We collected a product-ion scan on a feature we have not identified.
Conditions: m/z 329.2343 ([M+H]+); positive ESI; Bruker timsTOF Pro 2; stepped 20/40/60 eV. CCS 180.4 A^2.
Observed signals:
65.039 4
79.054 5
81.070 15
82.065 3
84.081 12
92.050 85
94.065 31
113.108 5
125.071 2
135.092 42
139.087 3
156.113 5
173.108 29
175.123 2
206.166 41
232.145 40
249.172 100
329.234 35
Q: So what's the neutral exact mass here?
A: 328.2263
Q: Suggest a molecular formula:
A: C19H28N4O
Q: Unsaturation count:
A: 8
Q: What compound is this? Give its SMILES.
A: CN(Cc1cccnc1)CC1CCN(C(=O)NC2C=CCCC2)C1
